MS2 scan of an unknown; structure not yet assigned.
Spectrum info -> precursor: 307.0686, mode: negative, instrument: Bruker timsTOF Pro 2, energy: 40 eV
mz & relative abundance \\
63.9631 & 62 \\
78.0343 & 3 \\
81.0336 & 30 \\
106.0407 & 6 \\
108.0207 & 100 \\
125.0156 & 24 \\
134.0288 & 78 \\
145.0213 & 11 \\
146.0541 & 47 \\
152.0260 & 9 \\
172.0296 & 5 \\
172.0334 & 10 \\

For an [M-H]- ion, the uncharged species has mass 307.0686 + 1.0073 = 308.0759 Da.
70 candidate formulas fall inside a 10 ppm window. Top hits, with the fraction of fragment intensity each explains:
C11H18FN2O3PS -0.3 ppm, 100%
C12H18ClFN2O2S -0.9 ppm, 100%
C10H14F2N4O3S +1.3 ppm, 100%
C14H17N2O2PS +3.4 ppm, 88%
C13H13FN4O2S +5.0 ppm, 100%
The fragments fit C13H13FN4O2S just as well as C10H14F2N4O3S, but the true formula is C10H14F2N4O3S (+1.3 ppm, RDBE 5).
Explaining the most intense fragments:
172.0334 C6H4F2N3O-, loss of C4H9NO2S
152.0260 C6H3FN3O-, loss of C4H10FNO2S
146.0541 C5H6F2N3-, loss of C5H7NO3S
134.0288 C4H8NO2S-, loss of C6H5F2N3O
108.0207 C4H2N3O-, loss of C6H11F2NO2S
81.0336 C5H5O-, loss of C5H8F2N4O2S
63.9631 O2S-, loss of C10H13F2N4O
Cleavage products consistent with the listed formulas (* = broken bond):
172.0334 *C(=O)Nc1cnn(CC(F)F)c1
146.0541 *Nc1cnn(CC(F)F)c1
134.0288 *N1CCS(=O)(=O)CC1
108.0207 *C(=O)Nc1cnn(*)c1
Pretty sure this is O=C(Nc1cnn(CC(F)F)c1)N1CCS(=O)(=O)CC1 - formula checks out as C10H14F2N4O3S.
